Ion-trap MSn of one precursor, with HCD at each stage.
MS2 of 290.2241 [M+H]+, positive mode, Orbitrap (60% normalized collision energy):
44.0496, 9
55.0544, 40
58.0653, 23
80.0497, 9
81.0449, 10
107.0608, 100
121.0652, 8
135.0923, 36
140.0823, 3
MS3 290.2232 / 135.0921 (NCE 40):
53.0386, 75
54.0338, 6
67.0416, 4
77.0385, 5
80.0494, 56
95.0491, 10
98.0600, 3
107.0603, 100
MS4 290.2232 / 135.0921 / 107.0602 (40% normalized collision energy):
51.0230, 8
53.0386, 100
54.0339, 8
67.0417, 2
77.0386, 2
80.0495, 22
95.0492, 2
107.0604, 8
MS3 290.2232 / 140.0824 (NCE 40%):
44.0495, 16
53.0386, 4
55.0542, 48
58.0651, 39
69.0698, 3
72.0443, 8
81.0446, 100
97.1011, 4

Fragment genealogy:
C17H28N3O+, minus C9H17NO gives C8H11N2+, minus C2H4 gives C6H7N2+
C17H28N3O+, minus C11H18 gives C6H10N3O+
1. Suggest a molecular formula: C17H27N3O
2. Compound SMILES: C(=O)(Cn1cc(C2CCC2)cn1)N(C)CC1CCCCC1
